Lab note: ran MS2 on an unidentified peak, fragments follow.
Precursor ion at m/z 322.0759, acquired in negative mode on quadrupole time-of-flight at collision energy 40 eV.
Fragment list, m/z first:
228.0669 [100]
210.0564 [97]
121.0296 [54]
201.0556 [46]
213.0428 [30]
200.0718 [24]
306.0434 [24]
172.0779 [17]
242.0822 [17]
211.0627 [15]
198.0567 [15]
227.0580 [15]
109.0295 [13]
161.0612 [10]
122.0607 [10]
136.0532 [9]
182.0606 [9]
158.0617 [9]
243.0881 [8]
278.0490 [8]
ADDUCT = [M-H]-
FORMULA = C15H17NO5S
SMILES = COc1ccc(S(=O)(=O)Nc2ccc(C)c(O)c2)cc1OC
